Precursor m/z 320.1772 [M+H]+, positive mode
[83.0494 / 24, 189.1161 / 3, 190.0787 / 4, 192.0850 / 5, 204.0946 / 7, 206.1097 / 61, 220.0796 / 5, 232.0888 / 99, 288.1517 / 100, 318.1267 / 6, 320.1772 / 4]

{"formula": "C17H22FN3O2", "smiles": "COC(C)(C)CC(=O)N1CCN(c2cccc(F)c2C#N)CC1", "instrument": "Bruker timsTOF Pro 2", "collision_energy": "20 eV", "ccs": "174.1"}
